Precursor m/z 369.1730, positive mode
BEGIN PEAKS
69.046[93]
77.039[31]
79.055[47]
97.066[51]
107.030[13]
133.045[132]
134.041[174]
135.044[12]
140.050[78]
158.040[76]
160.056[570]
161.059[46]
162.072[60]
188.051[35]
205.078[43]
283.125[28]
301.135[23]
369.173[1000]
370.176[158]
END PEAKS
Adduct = [M+H]+
Formula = C20H21FN4O2
Fragments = 160.056 C10H7FN+; 134.041 C8H5FN+; 133.045 C9H6F+
Smiles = N#Cc1cc(F)cc(C2(C(=O)NC3CC(Cn4ccnc4)CC3O)CC2)c1
Instrument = Bruker timsTOF Pro 2
Collision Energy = stepped 20/40/60 eV
Ccs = 188.1
